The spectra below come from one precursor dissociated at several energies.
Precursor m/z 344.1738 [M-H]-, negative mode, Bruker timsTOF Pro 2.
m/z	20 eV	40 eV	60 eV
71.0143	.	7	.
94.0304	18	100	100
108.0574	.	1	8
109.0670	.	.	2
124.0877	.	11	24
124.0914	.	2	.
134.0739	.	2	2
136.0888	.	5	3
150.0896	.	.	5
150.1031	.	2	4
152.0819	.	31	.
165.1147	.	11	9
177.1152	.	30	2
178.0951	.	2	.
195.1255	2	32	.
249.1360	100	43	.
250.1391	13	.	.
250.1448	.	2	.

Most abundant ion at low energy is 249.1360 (C12H17N4O2-); at high energy it is 94.0304 (C5H4NO-).
What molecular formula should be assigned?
C17H23N5O3
Identify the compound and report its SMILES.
CC(C)c1n[nH]c(C2CN(C(=O)CCn3ccccc3=O)CCO2)n1
